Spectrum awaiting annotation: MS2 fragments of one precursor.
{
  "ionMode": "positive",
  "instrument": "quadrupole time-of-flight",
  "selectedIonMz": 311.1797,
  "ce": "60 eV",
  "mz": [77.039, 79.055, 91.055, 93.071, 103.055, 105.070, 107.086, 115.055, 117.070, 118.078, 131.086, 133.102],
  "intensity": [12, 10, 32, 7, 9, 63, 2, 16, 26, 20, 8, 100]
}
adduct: [M+H]+
formula: C16H26N2O2S
smiles: CCNS(=O)(=O)C1CCN(Cc2cc(C)c(C)cc2C)C1
